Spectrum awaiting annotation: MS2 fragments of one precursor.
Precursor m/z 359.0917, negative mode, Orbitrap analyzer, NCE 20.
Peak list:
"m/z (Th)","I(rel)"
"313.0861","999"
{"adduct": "[M+HCOO]-", "neutral_mass": "314.0934", "precursor_ion": "C17H16ClN4O3-", "fragments": "313.0861 C16H14ClN4O-", "neutral_losses": "CH2O2 (formic acid from the adduct) to 313.0861", "formula": "C16H15ClN4O", "rdbe": "11", "groups": "amide; benzene ring; indole; pyrazole; aryl chloride", "smiles": "O=C(c1cc2ccccc2[nH]1)N1CC(Cn2cc(Cl)cn2)C1"}
